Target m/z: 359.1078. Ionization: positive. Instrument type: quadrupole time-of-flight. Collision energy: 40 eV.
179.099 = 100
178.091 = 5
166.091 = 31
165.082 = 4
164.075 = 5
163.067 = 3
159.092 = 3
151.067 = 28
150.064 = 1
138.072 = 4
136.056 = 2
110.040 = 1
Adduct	[M+H]+
Formula	C18H16ClFN4O
Rdbe	12
Smiles	n1nc(CN2CCN(C)c3cc(F)ccc32)oc1-c1ccccc1Cl
Name	1-{[5-(2-chlorophenyl)-1,3,4-oxadiazol-2-yl]methyl}-6-fluoro-4-methyl-1,2,3,4-tetrahydroquinoxaline
